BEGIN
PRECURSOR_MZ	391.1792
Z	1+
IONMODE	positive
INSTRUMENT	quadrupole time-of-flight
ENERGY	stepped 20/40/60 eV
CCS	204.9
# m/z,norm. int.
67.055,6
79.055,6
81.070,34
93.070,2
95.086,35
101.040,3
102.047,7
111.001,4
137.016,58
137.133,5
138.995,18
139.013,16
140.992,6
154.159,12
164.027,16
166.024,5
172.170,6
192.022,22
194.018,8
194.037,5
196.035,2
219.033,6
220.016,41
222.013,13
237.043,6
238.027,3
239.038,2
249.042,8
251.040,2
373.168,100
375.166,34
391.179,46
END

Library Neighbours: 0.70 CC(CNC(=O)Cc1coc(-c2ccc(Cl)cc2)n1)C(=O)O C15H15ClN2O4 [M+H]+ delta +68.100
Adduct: [M+H]+
Formula: C21H27ClN2O3
Fragments: 373.168 C21H26ClN2O2+, 249.042 C12H10ClN2O2+, 220.016 C11H7ClNO2+, 192.022 C10H7ClNO+, 164.027 C9H7ClN+, 154.159 C10H20N+, 95.086 C7H11+, 81.070 C6H9+
Rdbe: 9
Smiles: O=C(Cc1coc(-c2ccc(Cl)cc2)n1)NCC(CO)CC1CCCCC1
